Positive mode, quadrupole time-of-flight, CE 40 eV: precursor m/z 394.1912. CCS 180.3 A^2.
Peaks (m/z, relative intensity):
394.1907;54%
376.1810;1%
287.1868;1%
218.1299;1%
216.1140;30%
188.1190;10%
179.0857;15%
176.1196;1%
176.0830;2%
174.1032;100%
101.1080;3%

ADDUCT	[M+H]+
NEUTRAL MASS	393.1835
PRECURSOR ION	C18H28N5O3S+
FRAGMENTS	216.1140 C12H14N3O+, 188.1190 C11H14N3+, 174.1032 C10H12N3+, 101.1080 C5H13N2+
FORMULA	C18H27N5O3S
RDBE	8
GROUPS	amide; sulfonamide; pyrazole; pyrimidine
SMILES	Cc1cc2nc(C)c(CCC(=O)N3CCCN(S(C)(=O)=O)CC3)c(C)n2n1
